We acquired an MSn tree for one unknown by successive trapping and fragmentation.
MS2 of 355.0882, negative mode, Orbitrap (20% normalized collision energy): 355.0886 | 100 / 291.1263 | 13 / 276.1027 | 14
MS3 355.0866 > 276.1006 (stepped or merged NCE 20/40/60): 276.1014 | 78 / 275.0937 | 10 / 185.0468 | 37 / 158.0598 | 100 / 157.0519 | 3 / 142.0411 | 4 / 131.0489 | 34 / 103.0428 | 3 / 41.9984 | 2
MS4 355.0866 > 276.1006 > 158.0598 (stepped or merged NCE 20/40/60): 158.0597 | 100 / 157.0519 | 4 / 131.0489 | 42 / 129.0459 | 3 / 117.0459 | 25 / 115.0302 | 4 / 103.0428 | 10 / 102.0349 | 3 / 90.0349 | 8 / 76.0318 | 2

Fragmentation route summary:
C17H15N4O3S- -(CH3O2S)-> C16H12N4O- -(C8H6O)-> C8H6N4-
Adduct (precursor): [M-H]-. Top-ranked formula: C17H16N4O3S. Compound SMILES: CS(=O)(=O)Cc1ccc(C(=O)Nc2cccc(-c3ncn[nH]3)c2)cc1.
